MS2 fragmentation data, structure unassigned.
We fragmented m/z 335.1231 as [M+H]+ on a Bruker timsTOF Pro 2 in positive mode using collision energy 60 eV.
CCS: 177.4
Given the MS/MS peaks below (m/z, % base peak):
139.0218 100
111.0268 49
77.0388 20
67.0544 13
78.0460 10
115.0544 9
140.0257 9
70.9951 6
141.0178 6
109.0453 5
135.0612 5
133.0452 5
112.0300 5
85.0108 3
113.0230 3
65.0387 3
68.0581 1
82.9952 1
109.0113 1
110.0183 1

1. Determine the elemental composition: C17H19FN2O2S
2. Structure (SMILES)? Cc1cc(C(=O)NCC(Cc2ccc(F)cc2)C(N)=O)c(C)s1
3. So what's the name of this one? 3-[(2,5-dimethylthiophen-3-yl)formamido]-2-[(4-fluorophenyl)methyl]propanamide
